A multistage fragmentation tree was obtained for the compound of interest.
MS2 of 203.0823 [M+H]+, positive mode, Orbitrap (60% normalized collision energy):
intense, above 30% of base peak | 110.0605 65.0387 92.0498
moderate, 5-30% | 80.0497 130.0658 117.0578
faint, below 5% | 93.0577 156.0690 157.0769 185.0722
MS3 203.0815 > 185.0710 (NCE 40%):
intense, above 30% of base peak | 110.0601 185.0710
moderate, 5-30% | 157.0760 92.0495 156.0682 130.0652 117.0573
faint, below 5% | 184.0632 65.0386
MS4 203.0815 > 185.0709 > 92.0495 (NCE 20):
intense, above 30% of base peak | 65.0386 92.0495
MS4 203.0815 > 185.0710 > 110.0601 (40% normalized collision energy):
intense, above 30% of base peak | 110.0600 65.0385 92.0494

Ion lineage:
C11H11N2O2+ -(H2O)-> C11H9N2O+ -(C5H3NO)-> C6H6N+
C11H11N2O2+ -(H2O)-> C11H9N2O+ -(C5HN)-> C6H8NO+
FORMULA: C11H10N2O2
NAME: 1-(pyridin-2-ylmethyl)-1H-pyrrole-2-carboxylic acid
SMILES: c1cccnc1Cn1cccc1C(=O)O
